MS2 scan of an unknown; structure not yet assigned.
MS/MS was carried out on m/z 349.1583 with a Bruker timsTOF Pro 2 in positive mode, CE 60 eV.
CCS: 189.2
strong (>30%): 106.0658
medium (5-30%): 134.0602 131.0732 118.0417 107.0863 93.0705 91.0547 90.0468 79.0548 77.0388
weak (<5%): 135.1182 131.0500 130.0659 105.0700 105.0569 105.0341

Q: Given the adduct [M+H]+, what is the neutral mass? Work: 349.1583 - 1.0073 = 348.1510 Da.
formula_candidates=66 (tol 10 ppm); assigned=C18H24N2O3S; error=+0.7 ppm; rdbe=8
With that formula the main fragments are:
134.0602 C8H8NO+, loss of C10H17NO2S
118.0417 C8H6O+, loss of C10H19N2O2S
107.0863 C8H11+, loss of C10H14N2O3S
106.0658 C7H8N+, loss of C11H17NO3S
93.0705 C7H9+, loss of C11H16N2O3S
91.0547 C7H7+, loss of C11H18N2O3S; benzyl/tropylium
90.0468 C7H6+, loss of C11H19N2O3S
79.0548 C6H7+, loss of C12H18N2O3S
77.0388 C6H5+, loss of C12H20N2O3S; phenyl
Substructures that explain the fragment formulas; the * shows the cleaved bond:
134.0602 *Cc1ccc(C(N)=O)cc1
118.0417 *Cc1ccc(C(*)=O)cc1
93.0705 *Cc1ccc(*)cc1
91.0547 *Cc1ccc(*)cc1
ID: C12CCC3(CS(=O)(=O)N(Cc4ccc(C(N)=O)cc4)C3C1)C2(C)C  FORMULA: C18H24N2O3S
